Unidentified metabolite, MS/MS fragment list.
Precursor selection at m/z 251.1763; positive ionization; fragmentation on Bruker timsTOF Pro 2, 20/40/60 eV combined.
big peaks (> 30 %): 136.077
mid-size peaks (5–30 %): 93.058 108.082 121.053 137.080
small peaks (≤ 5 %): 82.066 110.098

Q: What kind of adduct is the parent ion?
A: [M+H]+
Q: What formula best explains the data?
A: C14H22N2O2
Q: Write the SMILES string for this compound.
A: CCc1c(C(=O)NC2CCC(CO)C2)ccn1C
